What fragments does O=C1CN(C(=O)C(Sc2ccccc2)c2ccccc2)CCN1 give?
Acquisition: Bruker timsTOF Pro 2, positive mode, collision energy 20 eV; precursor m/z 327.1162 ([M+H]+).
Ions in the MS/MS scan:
101.0712 = 6.8 (C4H9N2O+) / 189.1029 = 100.0 (C11H13N2O+) / 199.0580 = 8.7 (C13H11S+) / 217.0975 = 16.0 (C12H13N2O2+) / 327.1179 = 2.0 (C18H19N2O2S+)
